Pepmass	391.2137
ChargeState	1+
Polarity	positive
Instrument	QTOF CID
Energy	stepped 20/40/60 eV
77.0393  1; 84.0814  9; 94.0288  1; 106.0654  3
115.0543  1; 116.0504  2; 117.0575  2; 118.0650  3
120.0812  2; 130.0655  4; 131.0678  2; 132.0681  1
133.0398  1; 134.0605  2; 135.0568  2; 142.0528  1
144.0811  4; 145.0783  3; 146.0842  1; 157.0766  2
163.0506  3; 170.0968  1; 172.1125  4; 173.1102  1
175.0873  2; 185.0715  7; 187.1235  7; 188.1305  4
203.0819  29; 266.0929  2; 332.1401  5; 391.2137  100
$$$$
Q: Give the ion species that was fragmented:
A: [M+H]+
Q: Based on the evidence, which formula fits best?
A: C23H26N4O2
Q: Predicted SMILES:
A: Cc1cc(C(=O)N2CC3CCCN3Cc3ccccc32)c2c(C(C)C)noc2n1
